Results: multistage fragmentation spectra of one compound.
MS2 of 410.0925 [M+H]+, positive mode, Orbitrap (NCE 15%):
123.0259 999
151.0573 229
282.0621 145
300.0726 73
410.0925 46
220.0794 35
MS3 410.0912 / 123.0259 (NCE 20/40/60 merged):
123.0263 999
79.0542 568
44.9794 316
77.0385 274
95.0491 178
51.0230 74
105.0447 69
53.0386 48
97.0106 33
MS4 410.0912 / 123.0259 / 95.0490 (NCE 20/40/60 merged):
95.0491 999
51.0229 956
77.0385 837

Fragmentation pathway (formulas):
C19H24NO3S3+, minus C12H17NO3S2 gives C7H7S+
Q: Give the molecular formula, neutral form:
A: C19H23NO3S3
Q: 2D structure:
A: O=C(N1CCC(c2cccs2)S(=O)(=O)CC1)C1(c2cccs2)CCCC1
